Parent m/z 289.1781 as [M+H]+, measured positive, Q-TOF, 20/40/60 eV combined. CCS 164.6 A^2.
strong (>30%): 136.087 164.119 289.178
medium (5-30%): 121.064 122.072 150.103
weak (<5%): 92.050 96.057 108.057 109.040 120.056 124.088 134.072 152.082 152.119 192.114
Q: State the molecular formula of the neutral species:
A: C14H20N6O
Q: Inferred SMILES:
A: CCn1cnnc1C1CCCN(c2nccc(OC)n2)C1
Q: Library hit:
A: 2-[3-(4-ethyl-4H-1,2,4-triazol-3-yl)piperidin-1-yl]-4-methoxypyrimidine
